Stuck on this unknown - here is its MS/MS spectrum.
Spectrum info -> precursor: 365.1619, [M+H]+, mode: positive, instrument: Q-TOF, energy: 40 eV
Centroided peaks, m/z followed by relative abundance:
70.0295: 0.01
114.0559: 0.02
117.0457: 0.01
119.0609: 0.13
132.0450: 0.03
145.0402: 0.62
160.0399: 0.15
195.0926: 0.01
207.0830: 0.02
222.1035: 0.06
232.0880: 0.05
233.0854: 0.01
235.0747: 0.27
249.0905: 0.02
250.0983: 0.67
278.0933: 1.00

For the [M+H]+ case the neutral comes to 365.1619 - 1.0073 = 364.1546 Da.
Entry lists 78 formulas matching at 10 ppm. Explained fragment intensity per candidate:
C13H20N10OS +1.1 ppm, 99%
C20H20N4O3 +3.0 ppm, 99%
C18H17FN8 -3.8 ppm, 93%
C10H18F2N10O3 +4.1 ppm, 95%
C8H20F4N10S +4.7 ppm, 93%
Candidate C20H20N4O3 preferred (+3.0 ppm, RDBE 13); candidates such as C13H20N10OS achieve the same coverage only with more heteroatom kinds.
My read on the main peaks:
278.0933 C16H12N3O2+, loss of morpholine (C4H9NO)
250.0983 C15H12N3O+, loss of C5H9NO2
160.0399 C9H6NO2+, loss of C11H15N3O
145.0402 C8H5N2O+, loss of C12H16N2O2
119.0609 C7H7N2+, loss of C13H14N2O3
Give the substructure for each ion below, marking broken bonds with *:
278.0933 *C(=O)c1cc(NC(=O)c2cnc3ccccn23)ccc1C
250.0983 *c1cc(NC(=O)c2cnc3ccccn23)ccc1C
160.0399 *C(=O)Nc1ccc(C)c(C(*)=O)c1
145.0402 *C(=O)c1cnc2ccccn12
Conclusion: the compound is Cc1ccc(NC(=O)c2cnc3ccccn23)cc1C(=O)N1CCOCC1, formula C20H20N4O3.
